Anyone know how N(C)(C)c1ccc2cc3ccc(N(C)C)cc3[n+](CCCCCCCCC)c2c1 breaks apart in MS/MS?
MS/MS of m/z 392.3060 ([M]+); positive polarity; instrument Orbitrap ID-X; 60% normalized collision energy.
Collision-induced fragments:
222.1151  61 (C15H14N2+)
223.1234  187 (C15H15N2+)
236.1312  72 (C16H16N2+)
250.1341  525 (C16H16N3+)
251.1418  177 (C16H17N3+)
264.1500  101 (C17H18N3+)
265.1578  536 (C17H19N3+)
266.1656  1000 (C17H20N3+)
